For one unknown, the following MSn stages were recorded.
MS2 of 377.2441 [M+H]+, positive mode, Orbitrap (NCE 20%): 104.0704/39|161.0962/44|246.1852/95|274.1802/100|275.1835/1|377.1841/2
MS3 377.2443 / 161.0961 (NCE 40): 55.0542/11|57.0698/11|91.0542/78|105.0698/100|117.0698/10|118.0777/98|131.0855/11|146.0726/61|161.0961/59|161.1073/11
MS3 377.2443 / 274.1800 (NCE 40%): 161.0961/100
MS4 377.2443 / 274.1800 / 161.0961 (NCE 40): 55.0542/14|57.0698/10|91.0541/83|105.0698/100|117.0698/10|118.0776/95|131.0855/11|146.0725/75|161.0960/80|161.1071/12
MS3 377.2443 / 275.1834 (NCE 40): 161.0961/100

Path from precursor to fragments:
C21H33N2O4+, minus C10H20N2O3 gives C11H13O+
C21H33N2O4+, minus C4H9NO2 gives C17H24NO2+, minus C6H11NO gives C11H13O+
1. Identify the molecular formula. C21H32N2O4
2. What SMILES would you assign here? COC(=O)CCNC(=O)C(CC(C)C)NC(=O)c1ccc(C(C)(C)C)cc1
